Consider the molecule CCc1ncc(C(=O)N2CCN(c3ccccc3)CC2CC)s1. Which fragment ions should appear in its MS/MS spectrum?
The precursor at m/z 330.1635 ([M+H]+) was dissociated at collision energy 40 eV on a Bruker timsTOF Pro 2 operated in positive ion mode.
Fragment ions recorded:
TALL (over 30%): 140.017 / 112.022
MEDIUM (5 to 30%): 183.059
SHORT (up to 5%): 160.100 / 132.081
CCS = 184.0
